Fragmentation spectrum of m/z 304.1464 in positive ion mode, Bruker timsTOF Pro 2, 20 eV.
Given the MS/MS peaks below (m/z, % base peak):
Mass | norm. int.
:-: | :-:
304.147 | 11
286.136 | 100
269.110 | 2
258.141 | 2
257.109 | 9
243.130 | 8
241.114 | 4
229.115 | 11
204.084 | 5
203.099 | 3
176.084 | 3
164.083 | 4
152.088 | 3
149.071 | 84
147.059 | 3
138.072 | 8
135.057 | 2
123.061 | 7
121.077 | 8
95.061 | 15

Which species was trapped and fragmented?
[M+H]+
Can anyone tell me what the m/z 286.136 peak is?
C16H17FN3O+
Which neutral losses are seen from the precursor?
H2O (water) to 286.136
Neutral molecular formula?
C16H18FN3O2
Predicted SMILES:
C1(c2cnn(C)c2)CC1C(=O)NCc1ccc(CO)c(F)c1
Annotated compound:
(1R,2R)-N-{[3-fluoro-4-(hydroxymethyl)phenyl]methyl}-2-(1-methyl-1H-pyrazol-4-yl)cyclopropane-1-carboxamide
